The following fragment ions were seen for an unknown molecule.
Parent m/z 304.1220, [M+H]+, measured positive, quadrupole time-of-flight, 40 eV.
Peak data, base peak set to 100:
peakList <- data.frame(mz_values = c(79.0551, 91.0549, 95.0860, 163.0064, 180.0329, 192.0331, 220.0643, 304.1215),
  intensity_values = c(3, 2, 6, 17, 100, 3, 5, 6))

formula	C16H18ClN3O
smiles	Clc1ccc2c(NCC3CC4(CCOC4)C3)ncnc2c1
name	7-chloro-N-({6-oxaspiro[3.4]octan-2-yl}methyl)quinazolin-4-amine
